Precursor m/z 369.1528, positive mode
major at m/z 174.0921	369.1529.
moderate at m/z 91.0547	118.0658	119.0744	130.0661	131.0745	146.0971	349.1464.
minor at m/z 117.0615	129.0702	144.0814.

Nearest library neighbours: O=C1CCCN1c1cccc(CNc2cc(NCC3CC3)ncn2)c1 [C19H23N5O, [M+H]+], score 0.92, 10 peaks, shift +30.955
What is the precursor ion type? [M+H]+
Molecular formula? C20H18F2N4O
Give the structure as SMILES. O=C1CCCN1c1cccc(CNc2nc(C(F)F)nc3ccccc23)c1
Which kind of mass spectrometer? Bruker timsTOF Pro 2
Energy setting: 20/40/60 eV combined
Collision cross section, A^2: 183.2
